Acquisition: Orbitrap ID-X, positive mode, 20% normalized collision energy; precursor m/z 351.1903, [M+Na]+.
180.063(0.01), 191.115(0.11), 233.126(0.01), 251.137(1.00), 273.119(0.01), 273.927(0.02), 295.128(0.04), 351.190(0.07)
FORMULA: C16H28N2O5
PRECURSOR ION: C16H28N2NaO5+
FRAGMENTS: 295.128 C12H20N2NaO5+; 251.137 C11H20N2NaO3+; 191.115 C9H16N2NaO+
SMILES: CCCC(NC(=O)OC(C)(C)C)C(OC(C)=O)C(=O)NC1CC1
